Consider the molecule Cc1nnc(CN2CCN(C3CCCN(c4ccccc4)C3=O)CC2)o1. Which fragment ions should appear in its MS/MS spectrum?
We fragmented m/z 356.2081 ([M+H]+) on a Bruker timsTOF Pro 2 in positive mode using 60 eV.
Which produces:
strong (>30%): 98.084 [C5H10N2+] 187.123 [C12H15N2+]
medium (5-30%): 146.097 [C10H12N+] 97.076 [C5H9N2+] 83.061 [C4H7N2+] 215.118 [C13H15N2O+] 106.065 [C7H8N+] 82.065 [C5H8N+] 144.076
weak (<5%): 70.065 [C4H8N+] 172.113 [C12H14N+] 170.096 [C12H12N+] 110.060 [C6H8NO+] 104.050 [C7H6N+] 96.081 [C6H10N+] 171.094 [C11H11N2+] 94.065 [C6H8N+] 172.099 [C11H12N2+] 160.112 [C11H14N+] 77.039 [C6H5+]
Collision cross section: 188.6
